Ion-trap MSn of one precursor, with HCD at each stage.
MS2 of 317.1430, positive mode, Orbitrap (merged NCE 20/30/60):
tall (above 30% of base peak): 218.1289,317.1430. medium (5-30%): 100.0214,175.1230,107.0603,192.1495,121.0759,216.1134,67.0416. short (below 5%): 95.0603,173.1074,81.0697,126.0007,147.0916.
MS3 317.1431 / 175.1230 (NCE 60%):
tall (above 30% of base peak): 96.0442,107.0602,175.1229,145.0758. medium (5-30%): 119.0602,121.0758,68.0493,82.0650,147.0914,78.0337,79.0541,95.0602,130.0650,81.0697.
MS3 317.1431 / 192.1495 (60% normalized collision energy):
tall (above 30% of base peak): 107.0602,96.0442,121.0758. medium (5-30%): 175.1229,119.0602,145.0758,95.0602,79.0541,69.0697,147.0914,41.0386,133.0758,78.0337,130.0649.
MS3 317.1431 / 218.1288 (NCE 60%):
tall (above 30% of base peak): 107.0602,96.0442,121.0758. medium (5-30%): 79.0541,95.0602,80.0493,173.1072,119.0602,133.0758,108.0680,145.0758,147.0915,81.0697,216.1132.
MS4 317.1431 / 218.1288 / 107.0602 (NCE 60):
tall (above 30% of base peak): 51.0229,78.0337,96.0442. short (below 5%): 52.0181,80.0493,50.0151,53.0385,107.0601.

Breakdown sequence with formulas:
C16H21N4OS+, minus C5H6N2OS gives C11H15N2+
C16H21N4OS+, minus C5H3NOS gives C11H18N3+
C16H21N4OS+, minus C4H5NS gives C12H16N3O+, minus C6H9NO gives C6H7N2+
Anyone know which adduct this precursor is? [M+H]+
Top-ranked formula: C16H20N4OS
What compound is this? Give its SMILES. O=C(NCC1CCN(c2ccccn2)CC1)Nc1cccs1
